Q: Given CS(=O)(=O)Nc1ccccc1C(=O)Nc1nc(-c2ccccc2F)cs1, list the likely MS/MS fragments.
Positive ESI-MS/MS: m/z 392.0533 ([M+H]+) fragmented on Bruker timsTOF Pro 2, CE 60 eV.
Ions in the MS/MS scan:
91.042:6[C6H5N+] 92.026:29 92.050:23[C6H6N+] 104.050:38[C7H6N+] 105.057:32 109.045:31[C7H6F+] 116.050:7 119.037:83[C7H5NO+] 120.044:65[C7H6NO+] 124.056:5 132.045:11 133.011:5 134.060:10 142.053:10 148.022:7 153.017:35 168.028:16 195.039:100[C9H8FN2S+] 197.036:7 280.088:15
CCS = 183.2
